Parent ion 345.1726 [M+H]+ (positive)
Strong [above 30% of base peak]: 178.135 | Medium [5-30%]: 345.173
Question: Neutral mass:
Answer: 344.1649
Question: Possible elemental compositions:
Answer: C18H21FN4O2 (+1.4 ppm), C13H22ClFN8 (+3.8 ppm), C10H26ClFN8S (-5.9 ppm), C12H26ClFN4O4 (+7.7 ppm), C13H28O10 (-8.5 ppm); 55 CHNOPSFCl formulas within 10 ppm
Question: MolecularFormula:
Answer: C18H21FN4O2
Question: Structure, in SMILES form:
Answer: O=C(NCc1ccc(O)c(F)c1)N1CCN(Cc2ccccn2)CC1
Question: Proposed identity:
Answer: N-[(3-fluoro-4-hydroxyphenyl)methyl]-4-[(pyridin-2-yl)methyl]piperazine-1-carboxamide
Question: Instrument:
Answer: Bruker timsTOF Pro 2
Question: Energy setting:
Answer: 20 eV
Question: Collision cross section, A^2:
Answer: 168.1
